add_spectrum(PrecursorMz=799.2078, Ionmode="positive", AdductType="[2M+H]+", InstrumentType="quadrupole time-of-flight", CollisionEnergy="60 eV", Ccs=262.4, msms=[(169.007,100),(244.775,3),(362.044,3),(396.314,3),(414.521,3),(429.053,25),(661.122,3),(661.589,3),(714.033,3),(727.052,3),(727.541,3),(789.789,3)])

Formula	C20H18ClN3O4
Precursor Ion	C40H37Cl2N6O8+
